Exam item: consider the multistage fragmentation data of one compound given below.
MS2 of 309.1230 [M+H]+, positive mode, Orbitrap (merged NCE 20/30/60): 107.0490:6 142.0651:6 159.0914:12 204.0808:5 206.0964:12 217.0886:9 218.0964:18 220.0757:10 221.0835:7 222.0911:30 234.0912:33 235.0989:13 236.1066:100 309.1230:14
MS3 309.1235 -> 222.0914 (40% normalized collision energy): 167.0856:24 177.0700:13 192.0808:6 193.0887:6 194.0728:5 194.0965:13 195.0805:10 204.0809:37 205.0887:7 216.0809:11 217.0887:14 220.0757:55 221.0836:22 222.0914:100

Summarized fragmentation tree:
C18H17N2O3+ -(C3H5NO2)-> C15H12NO+
1. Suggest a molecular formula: C18H16N2O3
2. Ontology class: Alkaloids and derivatives / Harmala alkaloids
3. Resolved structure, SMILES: O=C(O)C1Cc2c([nH]c3ccccc23)C(c2ccc(O)cc2)N1
